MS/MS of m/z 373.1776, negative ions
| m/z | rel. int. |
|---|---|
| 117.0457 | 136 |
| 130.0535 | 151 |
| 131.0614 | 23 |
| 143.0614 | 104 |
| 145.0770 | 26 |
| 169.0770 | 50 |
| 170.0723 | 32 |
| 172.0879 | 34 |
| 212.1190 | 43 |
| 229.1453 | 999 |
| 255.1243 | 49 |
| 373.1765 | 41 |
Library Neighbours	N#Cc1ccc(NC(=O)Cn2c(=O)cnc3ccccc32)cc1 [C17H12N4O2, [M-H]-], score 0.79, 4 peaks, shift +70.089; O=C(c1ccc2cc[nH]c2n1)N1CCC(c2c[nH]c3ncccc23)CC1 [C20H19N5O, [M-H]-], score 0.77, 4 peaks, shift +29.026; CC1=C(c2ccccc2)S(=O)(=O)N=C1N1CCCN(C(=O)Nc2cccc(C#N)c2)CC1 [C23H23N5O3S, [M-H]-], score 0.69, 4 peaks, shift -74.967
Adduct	[M-H]-
Neutral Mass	374.1855
Formula	C21H22N6O
Fragments	229.1453 C13H17N4-; 130.0535 C8H6N2-; 117.0457 C7H5N2-
Rdbe	14
Name	Glasdegib
Smiles	CN1CCC(NC(=O)Nc2ccc(C#N)cc2)CC1c1nc2ccccc2[nH]1
Instrument	Orbitrap ID-X, MSn scans merged into one pseudo-MS2
Collision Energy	stepped or merged NCE 20/30/40/60
